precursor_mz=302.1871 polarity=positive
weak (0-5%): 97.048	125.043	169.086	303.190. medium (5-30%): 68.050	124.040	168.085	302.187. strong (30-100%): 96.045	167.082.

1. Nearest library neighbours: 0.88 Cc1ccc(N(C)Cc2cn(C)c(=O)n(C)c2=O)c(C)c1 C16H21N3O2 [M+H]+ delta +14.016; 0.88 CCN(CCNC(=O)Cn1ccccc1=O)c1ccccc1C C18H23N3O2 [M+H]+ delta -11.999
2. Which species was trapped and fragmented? [M+H]+
3. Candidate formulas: C8H25FN7O2P (+2.3 ppm), C17H23N3O2 (+2.6 ppm), C10H20FN9O (+7.8 ppm); 15 CHNOPSFCl formulas within 10 ppm
4. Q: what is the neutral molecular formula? C17H23N3O2
5. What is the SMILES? CCN(CCNC(=O)c1oc(C)nc1C)c1ccccc1C
6. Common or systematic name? N-{2-[ethyl(2-methylphenyl)amino]ethyl}-2,4-dimethyl-1,3-oxazole-5-carboxamide
7. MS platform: Bruker timsTOF Pro 2
8. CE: 20/40/60 eV combined
9. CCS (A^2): 173.3
